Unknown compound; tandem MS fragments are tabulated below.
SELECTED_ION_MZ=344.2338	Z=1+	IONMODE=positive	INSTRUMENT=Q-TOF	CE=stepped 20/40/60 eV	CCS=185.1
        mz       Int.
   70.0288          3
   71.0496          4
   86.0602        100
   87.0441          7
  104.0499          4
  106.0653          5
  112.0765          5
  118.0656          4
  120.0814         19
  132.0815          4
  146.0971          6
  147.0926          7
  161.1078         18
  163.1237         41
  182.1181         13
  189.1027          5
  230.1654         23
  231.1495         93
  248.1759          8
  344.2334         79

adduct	[M+H]+
neutral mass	343.2260
precursor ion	C20H30N3O2+
fragments	248.1759 C14H22N3O+, 231.1495 C14H19N2O+, 230.1654 C14H20N3+, 182.1181 C10H16NO2+, 163.1237 C10H15N2+, 161.1078 C10H13N2+, 120.0814 C8H10N+, 86.0602 C4H8NO+
formula	C20H29N3O2
rdbe	8
groups	amide; aniline nitrogen; benzene ring; piperazine
smiles	O=C(CC1CCC1)NCCCC(=O)N1CCN(c2ccccc2)CC1
